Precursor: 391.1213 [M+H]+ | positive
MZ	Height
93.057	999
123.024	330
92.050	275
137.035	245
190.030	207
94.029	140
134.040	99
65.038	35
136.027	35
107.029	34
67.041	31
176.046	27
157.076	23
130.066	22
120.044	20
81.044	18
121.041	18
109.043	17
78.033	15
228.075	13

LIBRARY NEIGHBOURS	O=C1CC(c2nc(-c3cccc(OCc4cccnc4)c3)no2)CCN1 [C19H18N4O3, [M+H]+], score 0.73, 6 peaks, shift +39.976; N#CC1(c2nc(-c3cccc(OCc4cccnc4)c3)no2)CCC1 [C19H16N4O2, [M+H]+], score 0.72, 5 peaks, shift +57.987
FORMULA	C21H15FN4O3
FRAGMENTS	190.030 C10H5FNO2+, 137.035 C6H5N2O2+, 92.050 C6H6N+
SMILES	O=C(Nc1ncccc1OCc1ccncc1)c1cc(-c2ccccc2F)on1
INSTRUMENT	Bruker timsTOF Pro 2
COLLISION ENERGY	60 eV
CCS	196.0
